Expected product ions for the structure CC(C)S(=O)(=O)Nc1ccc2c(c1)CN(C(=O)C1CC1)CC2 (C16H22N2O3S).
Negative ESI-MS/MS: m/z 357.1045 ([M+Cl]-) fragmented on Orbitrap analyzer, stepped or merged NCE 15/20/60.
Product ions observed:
214.1100 39 | 215.1178 32 | 229.0971 3 | 321.1276 100
